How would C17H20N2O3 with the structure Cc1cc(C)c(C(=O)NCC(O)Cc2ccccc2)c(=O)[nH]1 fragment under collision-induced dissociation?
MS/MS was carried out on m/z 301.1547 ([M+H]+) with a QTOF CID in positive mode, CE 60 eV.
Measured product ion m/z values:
150.0559 100 C8H8NO2+
94.0658 97 C6H8N+
93.0580 21 C6H7N+
77.0396 11 C6H5+
91.0546 10 C7H7+
115.0551 7 C9H7+
122.0609 5 C7H8NO+
78.0346 4 C5H4N+
117.0705 4 C9H9+
131.0610 2 C8H7N2+
149.0720 2 C8H9N2O+
